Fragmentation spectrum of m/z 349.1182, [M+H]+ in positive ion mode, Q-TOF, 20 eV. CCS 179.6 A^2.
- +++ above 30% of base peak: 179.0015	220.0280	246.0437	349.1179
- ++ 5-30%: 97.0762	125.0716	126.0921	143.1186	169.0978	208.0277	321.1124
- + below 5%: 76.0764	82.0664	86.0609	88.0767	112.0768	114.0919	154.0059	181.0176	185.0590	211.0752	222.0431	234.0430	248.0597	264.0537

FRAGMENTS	169.0978 C8H13N2O2+; 143.1186 C7H15N2O+; 126.0921 C7H12NO+; 125.0716 C6H9N2O+; 97.0762 C5H9N2+
FORMULA	C15H17ClN6O2
RDBE	10
GROUPS	amide, tertiary amine, benzene ring, morpholine, pyrrolidine, aryl chloride
SMILES	CN1CCOC2CN(C(=O)c3cc(Cl)ccc3-n3cnnn3)CC21
